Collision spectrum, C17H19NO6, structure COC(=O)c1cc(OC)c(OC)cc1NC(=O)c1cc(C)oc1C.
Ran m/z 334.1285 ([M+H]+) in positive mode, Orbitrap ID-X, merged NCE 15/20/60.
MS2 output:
intense [> 30 %]: 123.0435 [C7H7O2+]
moderate [5–30 %]: 43.0177 [C2H3O+] 53.0383 [C4H5+] 81.0330 [C5H5O+] 302.1023 [C16H16NO5+]
faint [≤ 5 %]: 95.0487 [C6H7O+] 206.0445 [C10H8NO4+] 334.1282 [C17H20NO6+]
